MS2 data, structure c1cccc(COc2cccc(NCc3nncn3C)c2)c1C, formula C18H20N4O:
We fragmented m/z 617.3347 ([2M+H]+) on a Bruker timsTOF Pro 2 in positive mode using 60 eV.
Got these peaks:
84.0558 100
105.0704 35
122.0606 6
188.1173 2
226.1233 39
Ion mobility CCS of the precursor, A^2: 238.0
